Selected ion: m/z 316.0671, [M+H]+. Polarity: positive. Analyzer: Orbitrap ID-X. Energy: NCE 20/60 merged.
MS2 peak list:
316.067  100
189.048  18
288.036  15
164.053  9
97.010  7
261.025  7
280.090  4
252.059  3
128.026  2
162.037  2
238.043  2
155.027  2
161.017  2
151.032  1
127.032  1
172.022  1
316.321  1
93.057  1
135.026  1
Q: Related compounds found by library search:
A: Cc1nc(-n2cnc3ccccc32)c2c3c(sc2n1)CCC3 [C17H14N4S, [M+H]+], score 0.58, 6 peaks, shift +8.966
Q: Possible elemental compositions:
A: C16H14ClN3S (+0.4 ppm), C13H9N5O5 (-1.7 ppm), C12H13NO9 (+2.5 ppm), C12H15FN3O2PS (-2.7 ppm); 28 CHNOPSFCl formulas within 5 ppm
Q: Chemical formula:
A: C16H14ClN3S
Q: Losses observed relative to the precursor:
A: C2H4 (ethylene) to 288.036, ClH (hydrogen chloride) to 280.090
Q: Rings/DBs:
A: 11
Q: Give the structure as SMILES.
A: Clc1cccc(Nc2ncnc3sc4c(c23)CCCC4)c1
